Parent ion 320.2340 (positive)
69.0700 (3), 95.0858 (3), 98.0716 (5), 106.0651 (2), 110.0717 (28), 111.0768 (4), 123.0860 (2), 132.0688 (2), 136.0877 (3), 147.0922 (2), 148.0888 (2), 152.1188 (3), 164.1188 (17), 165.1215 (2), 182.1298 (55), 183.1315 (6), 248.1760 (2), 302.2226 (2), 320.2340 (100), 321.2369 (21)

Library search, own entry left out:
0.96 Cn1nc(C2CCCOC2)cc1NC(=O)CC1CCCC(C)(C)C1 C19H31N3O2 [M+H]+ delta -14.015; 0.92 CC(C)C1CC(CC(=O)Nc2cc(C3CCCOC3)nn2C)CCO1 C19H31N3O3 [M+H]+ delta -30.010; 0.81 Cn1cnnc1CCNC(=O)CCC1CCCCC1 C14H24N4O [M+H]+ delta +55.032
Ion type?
[M+H]+
Formula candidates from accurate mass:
C18H29N3O2 (+2.3 ppm), C17H34ClNO2 (-3.4 ppm), C11H26FN9O (+7.2 ppm); 10 CHNOPSFCl formulas within 10 ppm
Which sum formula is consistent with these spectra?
C18H29N3O2
Which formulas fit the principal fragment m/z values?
182.1298 C9H16N3O+, 164.1188 C9H14N3+, 152.1188 C8H14N3+, 110.0717 C5H8N3+, 98.0716 C4H8N3+
What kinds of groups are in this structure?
amide; pyrazole
Canonical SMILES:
CC1CCCC(CC(=O)Nc2cc(C3CCCOC3)nn2C)C1
Which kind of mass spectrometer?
Bruker timsTOF Pro 2
CE:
20/40/60 eV combined
CCS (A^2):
188.7
